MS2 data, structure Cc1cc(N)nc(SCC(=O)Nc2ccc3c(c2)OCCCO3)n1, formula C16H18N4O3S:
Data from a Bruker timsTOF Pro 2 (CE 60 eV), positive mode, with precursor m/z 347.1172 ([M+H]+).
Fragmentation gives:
m/z:68.050 rel_int:4, m/z:71.990 rel_int:4 ann:C2H2NS+, m/z:92.050 rel_int:3 ann:C6H6N+, m/z:95.061 rel_int:100 ann:C5H7N2+, m/z:108.056 rel_int:6 ann:C5H6N3+, m/z:113.017 rel_int:3, m/z:120.045 rel_int:2 ann:C7H6NO+, m/z:125.018 rel_int:8 ann:C5H5N2S+, m/z:137.017 rel_int:2 ann:C6H5N2S+, m/z:154.044 rel_int:52 ann:C6H8N3S+,
m/z:156.040 rel_int:3
